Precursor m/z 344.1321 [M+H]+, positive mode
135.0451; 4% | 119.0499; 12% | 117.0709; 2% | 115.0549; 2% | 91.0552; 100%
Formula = C19H21NO3S
Smiles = O=S(=O)(NCC1(c2ccccc2)CCC1)c1ccc2c(c1)CCO2
Instrument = Bruker timsTOF Pro 2
Collision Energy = 60 eV
Ccs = 178.0
